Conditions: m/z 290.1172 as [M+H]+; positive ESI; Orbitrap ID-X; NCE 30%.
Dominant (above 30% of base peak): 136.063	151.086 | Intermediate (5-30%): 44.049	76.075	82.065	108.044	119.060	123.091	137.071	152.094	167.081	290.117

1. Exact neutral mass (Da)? 289.1096
2. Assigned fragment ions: 152.094 C8H12N2O+, 151.086 C8H11N2O+, 137.071 C7H9N2O+, 136.063 C7H8N2O+, 76.075 C3H10NO+
3. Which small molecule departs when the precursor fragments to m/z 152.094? C3H8NO3S
4. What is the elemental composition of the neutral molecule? C11H19N3O4S
5. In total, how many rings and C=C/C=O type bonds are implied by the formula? 4
6. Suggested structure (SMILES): c1(NCCOC)cnc(OC)cc1S(=O)(=O)NCC
